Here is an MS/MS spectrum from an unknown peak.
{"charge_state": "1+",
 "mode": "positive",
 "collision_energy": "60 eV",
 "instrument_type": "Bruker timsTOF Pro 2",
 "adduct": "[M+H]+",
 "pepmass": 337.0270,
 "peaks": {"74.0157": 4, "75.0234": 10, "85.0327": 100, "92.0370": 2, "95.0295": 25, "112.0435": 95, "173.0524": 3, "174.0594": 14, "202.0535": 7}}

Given [M+H]+, one obtains M = 337.0270 - 1.0073 = 336.0197 Da.
Of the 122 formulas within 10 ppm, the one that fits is C12H8F4N2O3S (+1.6 ppm, RDBE 8).
How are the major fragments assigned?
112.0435 C5H5FN2+, loss of C7H4F3O3S
75.0234 C6H3+, loss of C6H6F4N2O3S
Conclusion: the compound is O=S(=O)(Nc1ncccc1F)c1cccc(OC(F)(F)F)c1, formula C12H8F4N2O3S.
